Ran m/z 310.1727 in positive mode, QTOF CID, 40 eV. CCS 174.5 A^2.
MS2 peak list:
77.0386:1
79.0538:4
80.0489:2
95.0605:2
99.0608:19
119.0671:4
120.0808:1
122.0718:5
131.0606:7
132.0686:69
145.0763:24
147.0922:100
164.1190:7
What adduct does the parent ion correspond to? [M+H]+. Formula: C16H21F2N3O. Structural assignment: Cc1ccnc(C(NC(=O)C2CCC(F)(F)CC2)C2CC2)n1.
